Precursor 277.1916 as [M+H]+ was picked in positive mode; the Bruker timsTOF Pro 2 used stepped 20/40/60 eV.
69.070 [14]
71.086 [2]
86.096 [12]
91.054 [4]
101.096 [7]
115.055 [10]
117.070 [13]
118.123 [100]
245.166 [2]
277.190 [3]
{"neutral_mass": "276.1838", "formula": "C16H24N2O2", "rdbe": "6", "name": "1-(2,3-dihydro-1H-inden-2-yl)-3-(1-methoxy-3-methylbutan-2-yl)urea", "smiles": "COCC(NC(=O)NC1Cc2ccccc2C1)C(C)C"}
